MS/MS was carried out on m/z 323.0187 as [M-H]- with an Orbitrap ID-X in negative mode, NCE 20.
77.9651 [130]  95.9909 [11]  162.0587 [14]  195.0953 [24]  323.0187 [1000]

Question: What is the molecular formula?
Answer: C10H16N2O4S3
Question: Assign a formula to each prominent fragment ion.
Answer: 77.9651 NO2S-
Question: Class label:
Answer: Thiophenes / 2,3,5-trisubstituted thiophenes
Question: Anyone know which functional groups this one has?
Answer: sulfone; secondary amine; sulfonamide; thiophene
Question: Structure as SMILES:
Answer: CCNC1CC(C)S(=O)(=O)c2sc(S(N)(=O)=O)cc21
Question: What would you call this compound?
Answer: dorzolamide
